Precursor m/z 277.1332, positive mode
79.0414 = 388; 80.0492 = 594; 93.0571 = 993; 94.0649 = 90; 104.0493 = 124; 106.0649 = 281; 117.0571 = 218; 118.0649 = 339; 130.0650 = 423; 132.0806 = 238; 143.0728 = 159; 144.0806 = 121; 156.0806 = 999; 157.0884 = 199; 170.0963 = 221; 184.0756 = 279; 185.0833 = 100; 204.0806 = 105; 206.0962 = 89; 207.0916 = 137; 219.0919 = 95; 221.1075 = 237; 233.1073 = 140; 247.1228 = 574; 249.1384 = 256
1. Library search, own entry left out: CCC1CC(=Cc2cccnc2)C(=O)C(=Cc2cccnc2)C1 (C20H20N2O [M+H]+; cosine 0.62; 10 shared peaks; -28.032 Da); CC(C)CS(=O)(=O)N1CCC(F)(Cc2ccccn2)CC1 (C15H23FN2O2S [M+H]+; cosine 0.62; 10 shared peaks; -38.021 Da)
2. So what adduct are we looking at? [M+H]+
3. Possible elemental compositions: C18H16N2O (-1.2 ppm), C13H16F4N2 (+3.5 ppm), C11H13FN8 (+4.4 ppm); 8 CHNOPSFCl formulas within 5 ppm
4. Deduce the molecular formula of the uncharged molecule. C18H16N2O
5. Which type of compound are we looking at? Pyridines and derivatives
6. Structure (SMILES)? O=C1C(=Cc2ccncc2)CCCC1=Cc1ccncc1
7. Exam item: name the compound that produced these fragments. SC66
8. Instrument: Orbitrap ID-X
9. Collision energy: NCE 60
